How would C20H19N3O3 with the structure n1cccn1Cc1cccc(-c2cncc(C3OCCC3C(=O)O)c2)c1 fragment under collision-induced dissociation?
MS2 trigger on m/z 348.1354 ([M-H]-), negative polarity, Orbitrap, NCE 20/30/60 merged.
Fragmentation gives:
67.0296 (40.1) C3H3N2-
274.1343 (100.0) C18H16N3-
304.1451 (5.3) C19H18N3O-
348.1347 (66.6) C20H18N3O3-
